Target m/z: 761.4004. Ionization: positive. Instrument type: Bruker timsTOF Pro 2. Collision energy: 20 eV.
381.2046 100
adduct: [2M+H]+
formula: C20H24N6O2
fragments: 381.2046 C20H25N6O2+
